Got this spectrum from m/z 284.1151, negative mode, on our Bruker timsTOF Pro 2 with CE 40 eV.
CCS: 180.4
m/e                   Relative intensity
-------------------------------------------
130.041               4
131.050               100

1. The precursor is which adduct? [M-H]-
2. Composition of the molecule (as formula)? C14H15N5O2
3. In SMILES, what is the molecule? Cc1cccc2cc(C(=O)NCCCc3nn[nH]n3)oc12
4. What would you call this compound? 7-methyl-N-[3-(2H-1,2,3,4-tetrazol-5-yl)propyl]-1-benzofuran-2-carboxamide
